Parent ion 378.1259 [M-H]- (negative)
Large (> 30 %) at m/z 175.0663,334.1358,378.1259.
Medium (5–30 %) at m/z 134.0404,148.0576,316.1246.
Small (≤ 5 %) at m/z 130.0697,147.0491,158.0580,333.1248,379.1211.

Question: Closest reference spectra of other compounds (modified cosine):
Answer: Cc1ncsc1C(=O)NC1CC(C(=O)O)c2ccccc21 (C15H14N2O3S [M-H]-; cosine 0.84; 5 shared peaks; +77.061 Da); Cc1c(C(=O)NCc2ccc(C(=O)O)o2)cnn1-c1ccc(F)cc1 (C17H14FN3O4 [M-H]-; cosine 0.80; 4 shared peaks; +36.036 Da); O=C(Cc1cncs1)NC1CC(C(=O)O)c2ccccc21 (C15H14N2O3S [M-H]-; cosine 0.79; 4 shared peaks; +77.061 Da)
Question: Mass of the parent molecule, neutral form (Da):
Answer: 379.1332
Question: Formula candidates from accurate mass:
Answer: C21H18FN3O3 (-0.1 ppm), C12H23FN7O2PS (-6.3 ppm), C19H15F2N7 (-6.7 ppm), C11H22ClN9O2S (+6.9 ppm); 114 CHNOPSFCl formulas within 10 ppm
Question: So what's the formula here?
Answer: C21H18FN3O3
Question: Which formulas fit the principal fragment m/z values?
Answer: 334.1358 C20H17FN3O-; 316.1246 C20H15FN3-
Question: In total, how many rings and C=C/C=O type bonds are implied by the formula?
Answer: 14
Question: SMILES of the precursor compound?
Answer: Cc1cc(F)ccc1-n1ccc(C(=O)N2Cc3ccccc3CC2C(=O)O)n1
Question: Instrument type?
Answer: Bruker timsTOF Pro 2
Question: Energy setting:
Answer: 20/40/60 eV combined
Question: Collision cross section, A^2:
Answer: 203.2
